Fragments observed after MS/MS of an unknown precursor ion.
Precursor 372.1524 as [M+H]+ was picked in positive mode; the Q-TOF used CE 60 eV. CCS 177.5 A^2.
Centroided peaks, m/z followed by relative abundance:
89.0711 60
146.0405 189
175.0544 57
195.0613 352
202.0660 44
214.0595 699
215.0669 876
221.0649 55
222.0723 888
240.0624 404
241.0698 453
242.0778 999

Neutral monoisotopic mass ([M+H]+): 372.1524 - 1.0073 = 371.1451 Da
Candidates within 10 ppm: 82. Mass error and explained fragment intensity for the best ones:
C15H17N9O3 -0.8 ppm, 100%
C20H19F2N3O2 +1.6 ppm, 100%
C20H22FN3OS -4.4 ppm, 100%
Candidates C20H19F2N3O2 and C15H17N9O3 explain the spectrum equally; C20H19F2N3O2 is correct (+1.6 ppm, RDBE 12).
Product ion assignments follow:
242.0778 C15H10F2N+, loss of C5H10N2O2
241.0698 C15H9F2N+, loss of C5H11N2O2
240.0624 C15H8F2N+, loss of C5H12N2O2
146.0405 C9H5FN+, loss of C11H15FN2O2
89.0711 C3H9N2O+, loss of C17H11F2NO
Annotation: CNC(=O)CNC(=O)CCc1c(-c2ccc(F)cc2)[nH]c2ccc(F)cc12, C20H19F2N3O2
